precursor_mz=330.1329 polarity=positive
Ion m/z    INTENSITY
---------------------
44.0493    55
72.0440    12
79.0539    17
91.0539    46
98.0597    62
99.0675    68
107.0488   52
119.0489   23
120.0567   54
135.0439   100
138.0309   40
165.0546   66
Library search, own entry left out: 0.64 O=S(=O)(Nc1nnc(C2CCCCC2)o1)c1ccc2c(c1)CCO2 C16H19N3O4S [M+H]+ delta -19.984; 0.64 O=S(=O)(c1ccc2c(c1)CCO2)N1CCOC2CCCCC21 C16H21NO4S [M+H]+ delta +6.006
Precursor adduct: [M+H]+
Determine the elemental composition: C18H19NO5
Product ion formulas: 165.0546 C9H9O3+; 135.0439 C8H7O2+; 99.0675 C5H9NO+
Annotated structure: c1(OCCNC(=O)C(C)Oc2ccc3c(c2)OCO3)ccccc1
Which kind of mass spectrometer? Orbitrap ID-X
Which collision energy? NCE 60
